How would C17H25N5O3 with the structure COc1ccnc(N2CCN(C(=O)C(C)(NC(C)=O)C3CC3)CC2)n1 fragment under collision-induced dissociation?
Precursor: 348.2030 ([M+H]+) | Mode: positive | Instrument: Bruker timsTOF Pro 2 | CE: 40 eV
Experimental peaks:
221.104:3 195.124:42 178.098:8 152.082:85 126.092:37 109.040:2 95.060:2 84.081:100
